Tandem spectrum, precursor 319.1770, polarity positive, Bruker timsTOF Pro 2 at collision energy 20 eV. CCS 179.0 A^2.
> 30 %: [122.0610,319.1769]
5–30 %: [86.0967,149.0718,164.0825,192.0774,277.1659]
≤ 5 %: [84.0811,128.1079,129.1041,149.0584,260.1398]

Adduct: [M+H]+
Formula: C16H22N4O3
Fragments: 277.1659 C14H21N4O2+, 192.0774 C9H10N3O2+, 164.0825 C8H10N3O+, 149.0718 C8H9N2O+, 128.1079 C7H14NO+, 122.0610 C7H8NO+, 86.0967 C5H12N+
Groups: amide, methoxy, pyridine
Smiles: c1(Cc2noc(C(CC(C)C)NC(C)=O)n2)ccc(OC)nc1
